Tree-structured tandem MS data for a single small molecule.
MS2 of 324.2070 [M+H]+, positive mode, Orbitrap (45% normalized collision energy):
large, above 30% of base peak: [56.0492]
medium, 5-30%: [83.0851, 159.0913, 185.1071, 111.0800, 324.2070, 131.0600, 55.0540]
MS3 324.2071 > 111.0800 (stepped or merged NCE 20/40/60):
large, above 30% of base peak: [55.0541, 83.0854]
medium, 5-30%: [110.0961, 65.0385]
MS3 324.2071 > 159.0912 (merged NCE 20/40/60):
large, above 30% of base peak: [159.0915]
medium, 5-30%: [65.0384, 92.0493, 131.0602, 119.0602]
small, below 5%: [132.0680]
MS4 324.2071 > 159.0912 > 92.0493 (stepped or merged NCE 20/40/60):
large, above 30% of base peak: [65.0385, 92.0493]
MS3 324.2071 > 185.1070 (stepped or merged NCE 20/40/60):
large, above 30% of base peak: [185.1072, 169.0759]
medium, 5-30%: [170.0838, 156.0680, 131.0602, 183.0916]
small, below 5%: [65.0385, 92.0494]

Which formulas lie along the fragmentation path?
C20H26N3O+ -(C13H15N3)-> C7H11O+
C20H26N3O+ -(C10H15NO)-> C10H11N2+ -(C4H5N)-> C6H6N+
C20H26N3O+ -(C8H13NO)-> C12H13N2+
Which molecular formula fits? C20H25N3O. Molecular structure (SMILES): O=C(CC1CCCC1)N1CC(n2c(C3CC3)nc3ccccc32)C1.
